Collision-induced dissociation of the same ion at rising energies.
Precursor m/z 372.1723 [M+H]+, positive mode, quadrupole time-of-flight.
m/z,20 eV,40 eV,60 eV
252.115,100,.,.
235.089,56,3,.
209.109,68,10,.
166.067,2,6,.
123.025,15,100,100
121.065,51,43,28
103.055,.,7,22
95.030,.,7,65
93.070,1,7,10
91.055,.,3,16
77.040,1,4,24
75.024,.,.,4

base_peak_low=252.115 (C12H15FN3O2+); base_peak_high=123.025 (C7H4FO+)
{"fragments": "252.115 C12H15FN3O2+, 235.089 C12H12FN2O2+, 209.109 C11H14FN2O+, 123.025 C7H4FO+, 103.055 C8H7+, 95.030 C6H4F+, 91.055 C7H7+", "formula": "C20H22FN3O3", "smiles": "CC(NC(=O)N1CCN(C(=O)c2cccc(F)c2)CC1)c1cccc(O)c1"}
